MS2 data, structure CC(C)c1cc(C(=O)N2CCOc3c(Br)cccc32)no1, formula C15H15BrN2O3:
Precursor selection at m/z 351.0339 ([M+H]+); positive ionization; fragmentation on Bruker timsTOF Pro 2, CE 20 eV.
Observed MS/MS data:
- W [≤ 5 %]: 211.9702 [C8H7BrNO+]; 212.9778 [C8H8BrNO+]; 244.1183; 323.0389 [C14H16BrN2O2+]
- M [5–30 %]: 202.0746 [C11H10N2O2+]; 243.1133 [C14H15N2O2+]; 280.9920 [C11H10BrN2O2+]
- S [> 30 %]: 138.0554 [C7H8NO2+]; 229.0611 [C12H9N2O3+]; 239.9659 [C9H7BrNO2+]; 272.1156 [C15H16N2O3+]; 351.0342 [C15H16BrN2O3+]
